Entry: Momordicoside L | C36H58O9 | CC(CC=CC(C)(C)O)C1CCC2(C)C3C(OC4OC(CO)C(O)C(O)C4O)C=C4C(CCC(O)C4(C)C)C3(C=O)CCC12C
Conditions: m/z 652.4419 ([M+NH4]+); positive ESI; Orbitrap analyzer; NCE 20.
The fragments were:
[437.3419,100%] (C30H45O2+) / [419.3314,63%] (C30H43O+) / [409.3472,67%] (C29H45O+) / [401.3210,8%] (C30H41+) / [391.3366,50%] (C29H43+) / [337.2535,7%] (C24H33O+) / [309.2581,23%] (C23H33+) / [217.1954,6%] (C16H25+) / [217.1587,14%] (C15H21O+) / [203.1794,21%] (C15H23+) / [187.1480,8%] (C14H19+) / [109.1008,18%] (C8H13+)
